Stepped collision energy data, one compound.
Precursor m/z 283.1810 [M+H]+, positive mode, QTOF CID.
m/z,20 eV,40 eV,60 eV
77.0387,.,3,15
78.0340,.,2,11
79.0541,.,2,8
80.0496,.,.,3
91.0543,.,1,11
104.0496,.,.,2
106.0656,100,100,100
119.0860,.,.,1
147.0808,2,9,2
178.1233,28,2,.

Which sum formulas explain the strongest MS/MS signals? 178.1233 C11H16NO+, 106.0656 C7H8N+, 91.0543 C7H7+, 78.0340 C5H4N+, 77.0387 C6H5+
Best-fit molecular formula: C18H22N2O
Structure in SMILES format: N(C)(CCc1ccncc1)C(=O)c1ccc(CCC)cc1
